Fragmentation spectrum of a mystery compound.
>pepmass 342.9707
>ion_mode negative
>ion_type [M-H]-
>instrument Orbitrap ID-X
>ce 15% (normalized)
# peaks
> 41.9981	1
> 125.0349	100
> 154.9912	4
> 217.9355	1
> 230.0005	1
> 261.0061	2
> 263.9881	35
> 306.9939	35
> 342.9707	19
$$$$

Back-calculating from [M-H]-, 342.9707 + 1.0073 yields a neutral mass of 343.9780 Da.
64 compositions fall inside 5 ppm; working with C13H10Cl2N2O3S (-2.7 ppm; RDBE 9).
Proposed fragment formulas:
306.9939 C13H8ClN2O3S-, loss of hydrogen chloride (ClH)
125.0349 C5H5N2O2-, loss of C8H4Cl2OS
Formula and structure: C13H10Cl2N2O3S; O=C(CSCc1cc(=O)[nH]c(=O)[nH]1)c1ccc(Cl)cc1Cl
